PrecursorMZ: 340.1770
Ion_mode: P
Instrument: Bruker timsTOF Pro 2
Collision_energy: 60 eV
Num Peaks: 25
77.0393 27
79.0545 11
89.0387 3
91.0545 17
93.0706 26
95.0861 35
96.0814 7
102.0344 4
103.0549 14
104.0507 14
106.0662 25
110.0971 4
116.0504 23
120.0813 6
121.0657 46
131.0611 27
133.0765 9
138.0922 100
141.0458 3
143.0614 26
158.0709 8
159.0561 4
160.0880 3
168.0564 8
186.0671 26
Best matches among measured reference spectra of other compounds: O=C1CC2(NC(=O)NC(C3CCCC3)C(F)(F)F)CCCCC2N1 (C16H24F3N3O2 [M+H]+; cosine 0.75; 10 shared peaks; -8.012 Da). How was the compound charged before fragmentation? [M+H]+. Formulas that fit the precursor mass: C18H21N5O2 (+0.6 ppm), C13H22ClN9 (+3.1 ppm), C14H27ClFN3O3 (-8.2 ppm), C15H25N5O2S (-9.4 ppm); 31 CHNOPSFCl formulas within 10 ppm. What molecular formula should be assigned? C18H21N5O2. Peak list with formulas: 186.0671 C10H8N3O+, 143.0614 C9H7N2+, 138.0922 C8H12NO+, 121.0657 C8H9O+, 106.0662 C7H8N+, 95.0861 C7H11+, 93.0706 C7H9+, 77.0393 C6H5+. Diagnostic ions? 77.0393 = phenyl. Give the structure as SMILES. O=C1CC2(NC(=O)Nc3cnn(-c4ccccc4)c3)CCCCC2N1. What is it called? rac-1-[(3aR,7aS)-2-oxo-octahydro-1H-indol-3a-yl]-3-(1-phenyl-1H-pyrazol-4-yl)urea.
